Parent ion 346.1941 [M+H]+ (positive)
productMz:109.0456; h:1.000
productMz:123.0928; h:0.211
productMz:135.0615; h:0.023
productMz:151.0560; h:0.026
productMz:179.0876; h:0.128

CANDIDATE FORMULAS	C19H24FN3O2 (+4.5 ppm), C9H22F3N9O2 (+5.7 ppm), C9H28FN9S2 (-7.2 ppm), C14H24F5N3O (+8.3 ppm); 38 CHNOPSFCl formulas within 10 ppm
FORMULA	C19H24FN3O2
FRAGMENTS	179.0876 C11H12FO+, 109.0456 C7H6F+
DIAGNOSTIC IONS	109.0456 = fluorobenzyl
SMILES	Cc1cc(C)n(C(C)C(=O)NC(c2ccc(F)cc2)C2CCCO2)n1
INSTRUMENT	Bruker timsTOF Pro 2
COLLISION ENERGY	40 eV
